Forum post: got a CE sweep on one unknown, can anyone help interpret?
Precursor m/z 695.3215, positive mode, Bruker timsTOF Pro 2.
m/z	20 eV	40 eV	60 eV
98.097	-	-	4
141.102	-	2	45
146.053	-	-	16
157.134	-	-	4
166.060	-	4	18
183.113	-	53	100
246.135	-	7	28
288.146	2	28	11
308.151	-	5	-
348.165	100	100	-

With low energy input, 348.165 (C14H21F3N5O2+) is the prominent product ion; with high energy input, 183.113 (C9H15N2O2+) is.
Which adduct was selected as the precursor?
[2M+H]+
Assigned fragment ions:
348.165 C14H21F3N5O2+; 246.135 C12H16N5O+; 183.113 C9H15N2O2+; 146.053 C5H6F2N3+; 141.102 C7H13N2O+
Formula:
C14H20F3N5O2
Assigned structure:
CC(=O)N1CCC(CNC(=O)Nc2cn(C)nc2C(F)(F)F)CC1
